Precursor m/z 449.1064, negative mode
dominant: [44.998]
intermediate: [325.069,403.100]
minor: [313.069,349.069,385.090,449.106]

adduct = [M+HCOO]-
formula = C21H21FO5S
fragments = 403.100 C21H20FO5S-
neutral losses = CH2O2 (formic acid from the adduct) to 403.100
name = Ipragliflozin
smiles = OCC1OC(c2ccc(F)c(Cc3cc4ccccc4s3)c2)C(O)C(O)C1O
instrument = Orbitrap ID-X
collision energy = NCE 20
